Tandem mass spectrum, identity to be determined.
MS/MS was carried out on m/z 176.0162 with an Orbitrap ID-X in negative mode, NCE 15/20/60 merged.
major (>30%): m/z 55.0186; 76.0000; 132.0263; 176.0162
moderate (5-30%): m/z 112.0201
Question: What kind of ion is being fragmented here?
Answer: [M-H]-
Question: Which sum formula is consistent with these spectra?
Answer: C6H5F2NO3
Question: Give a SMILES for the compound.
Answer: O=C(O)Cc1coc(C(F)F)n1
